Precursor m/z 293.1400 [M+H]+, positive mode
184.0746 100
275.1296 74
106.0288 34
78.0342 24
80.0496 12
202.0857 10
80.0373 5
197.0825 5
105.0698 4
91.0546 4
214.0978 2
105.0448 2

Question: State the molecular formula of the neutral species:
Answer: C17H16N4O
Question: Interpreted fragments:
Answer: 275.1296 C17H15N4+, 202.0857 C10H10N4O+, 106.0288 C6H4NO+, 80.0496 C5H6N+, 78.0342 C5H4N+
Question: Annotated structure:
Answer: O=C(Nc1cc(CCc2ccccc2)n[nH]1)c1cccnc1
Question: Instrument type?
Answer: Bruker timsTOF Pro 2
Question: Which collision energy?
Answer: 40 eV
Question: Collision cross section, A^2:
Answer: 174.0
